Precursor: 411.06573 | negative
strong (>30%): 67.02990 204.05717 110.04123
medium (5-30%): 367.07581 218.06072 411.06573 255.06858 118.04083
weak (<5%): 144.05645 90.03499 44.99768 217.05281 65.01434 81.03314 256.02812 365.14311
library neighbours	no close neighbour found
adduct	[M-H]-
neutral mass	412.0738
candidate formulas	C29H13FS (+2.0 ppm), C20H14ClFN4O3 (-2.0 ppm), C20H19ClF2O3S (+4.5 ppm), C11H23Cl2FN4O5S (-4.9 ppm); 135 CHNOPSFCl formulas within 5 ppm
formula	C20H14ClFN4O3
fragments	367.07581 C19H13ClFN4O-; 110.04123 C6H5FN-; 67.02990 C3H3N2-
neutral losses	CO2 (carbon dioxide) to 367.07581
rdbe	15
smiles	O=C(O)C1=CC(c2ccc(Cl)cc2)n2ncc(C(=O)Nc3ccc(F)cc3)c2N1
name	7-(4-CHLOROPHENYL)-3-[(4-FLUOROPHENYL)CARBAMOYL]-4H,7H-PYRAZOLO[1,5-A]PYRIMIDINE-5-CARBOXYLIC ACID
instrument	Orbitrap ID-X, MSn scans merged into one pseudo-MS2
collision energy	merged NCE 20/30/40/60
